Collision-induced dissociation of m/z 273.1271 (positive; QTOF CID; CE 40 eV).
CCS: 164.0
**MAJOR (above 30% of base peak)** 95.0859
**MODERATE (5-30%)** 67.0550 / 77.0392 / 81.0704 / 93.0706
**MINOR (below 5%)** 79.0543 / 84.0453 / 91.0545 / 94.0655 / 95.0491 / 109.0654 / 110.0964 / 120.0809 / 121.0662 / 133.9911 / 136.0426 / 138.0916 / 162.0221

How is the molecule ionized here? [M+H]+
Which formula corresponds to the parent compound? C12H20N2O3S
Structural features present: sulfone, urea
Tentative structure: O=C(N1CCS(=O)(=O)CC1)N1CC2(CCCC2)C1
